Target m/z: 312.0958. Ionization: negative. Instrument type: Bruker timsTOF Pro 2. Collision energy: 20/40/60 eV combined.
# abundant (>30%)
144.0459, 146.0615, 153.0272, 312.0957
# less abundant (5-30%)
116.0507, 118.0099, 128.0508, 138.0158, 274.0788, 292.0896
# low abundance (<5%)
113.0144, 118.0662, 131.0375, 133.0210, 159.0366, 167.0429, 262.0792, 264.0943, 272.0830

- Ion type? [M-H]-
- Formula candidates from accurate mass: C17H13F2N3O (+1.3 ppm), C11H18ClF2N3O3 (+8.3 ppm), C10H18F2N3O4P (+8.9 ppm); 46 CHNOPSFCl formulas within 10 ppm
- Assigned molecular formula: C17H13F2N3O
- Which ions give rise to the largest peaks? 292.0896 C17H11FN3O-, 274.0788 C17H9FN3-, 153.0272 C7H3F2N2-, 146.0615 C9H8NO-, 144.0459 C9H6NO-, 138.0158 C7H2F2N-, 128.0508 C9H6N-, 116.0507 C8H6N-
- Determine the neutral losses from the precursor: FH (hydrogen fluoride) to 292.0896
- Common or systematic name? 3,5-difluoro-4-{[(2-oxo-1,2,3,4-tetrahydroquinolin-4-yl)methyl]amino}benzonitrile
- Canonical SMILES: N#Cc1cc(F)c(NCC2CC(=O)Nc3ccccc32)c(F)c1
